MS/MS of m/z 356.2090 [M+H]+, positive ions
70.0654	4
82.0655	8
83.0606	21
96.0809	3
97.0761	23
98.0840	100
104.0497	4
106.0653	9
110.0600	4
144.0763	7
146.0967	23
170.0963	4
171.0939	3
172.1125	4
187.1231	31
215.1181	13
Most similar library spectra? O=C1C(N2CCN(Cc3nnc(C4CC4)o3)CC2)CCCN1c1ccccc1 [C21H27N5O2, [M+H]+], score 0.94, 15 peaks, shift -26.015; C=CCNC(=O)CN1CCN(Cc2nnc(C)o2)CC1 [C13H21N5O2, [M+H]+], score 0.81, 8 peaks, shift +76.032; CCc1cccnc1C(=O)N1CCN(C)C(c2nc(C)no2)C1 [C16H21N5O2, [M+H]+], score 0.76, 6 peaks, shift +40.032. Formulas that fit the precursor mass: C11H27ClFN9O (+1.7 ppm), C19H25N5O2 (+2.5 ppm), C18H30ClN3O2 (-2.6 ppm), C24H25N3 (-8.8 ppm); 32 CHNOPSFCl formulas within 10 ppm. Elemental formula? C19H25N5O2. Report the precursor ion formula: C19H26N5O2+. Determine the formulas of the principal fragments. 187.1231 C12H15N2+; 146.0967 C10H12N+; 98.0840 C5H10N2+; 97.0761 C5H9N2+; 83.0606 C4H7N2+. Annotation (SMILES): Cc1nnc(CN2CCN(C3CCCN(c4ccccc4)C3=O)CC2)o1. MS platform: Bruker timsTOF Pro 2. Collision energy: 60 eV. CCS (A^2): 188.6.
